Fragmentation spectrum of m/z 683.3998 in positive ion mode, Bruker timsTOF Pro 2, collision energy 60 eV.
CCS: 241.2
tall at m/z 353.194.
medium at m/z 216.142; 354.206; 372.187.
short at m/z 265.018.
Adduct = [2M+Na]+
Neutral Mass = 330.2056
Formula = C18H26N4O2
